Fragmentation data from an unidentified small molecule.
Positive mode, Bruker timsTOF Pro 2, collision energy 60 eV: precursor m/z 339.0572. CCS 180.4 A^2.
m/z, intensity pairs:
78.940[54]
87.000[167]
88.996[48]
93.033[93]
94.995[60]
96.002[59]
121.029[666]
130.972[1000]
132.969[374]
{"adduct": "[M+H]+", "formula": "C15H15ClN2O3S", "groups": "amide, benzene ring, thiophene, aryl chloride", "smiles": "CN(Cc1ccc(Cl)s1)C(=O)c1ccc(OCC(N)=O)cc1"}
